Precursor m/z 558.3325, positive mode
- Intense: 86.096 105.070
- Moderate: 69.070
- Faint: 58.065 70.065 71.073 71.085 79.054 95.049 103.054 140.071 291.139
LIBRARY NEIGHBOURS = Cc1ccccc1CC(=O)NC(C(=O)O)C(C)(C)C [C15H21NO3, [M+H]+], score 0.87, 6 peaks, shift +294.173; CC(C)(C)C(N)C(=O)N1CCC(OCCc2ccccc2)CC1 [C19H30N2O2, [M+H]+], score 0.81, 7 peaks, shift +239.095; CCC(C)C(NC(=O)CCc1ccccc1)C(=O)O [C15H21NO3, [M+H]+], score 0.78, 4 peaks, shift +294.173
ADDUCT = [M+H]+
FORMULA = C34H43N3O4
SMILES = Cc1cc(CCCC(CC(=O)NO)C(=O)NC(C(=O)NC(C)c2ccccc2)C(C)(C)C)ccc1-c1ccccc1
INSTRUMENT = Orbitrap ID-X
COLLISION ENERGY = NCE 60
